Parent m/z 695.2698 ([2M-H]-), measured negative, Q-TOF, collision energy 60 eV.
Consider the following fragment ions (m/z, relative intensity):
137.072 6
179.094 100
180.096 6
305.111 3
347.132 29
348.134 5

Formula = C17H18F2N4O2
Smiles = Nc1nc(O)cc(C2CCN(C(=O)CCc3cccc(F)c3F)C2)n1
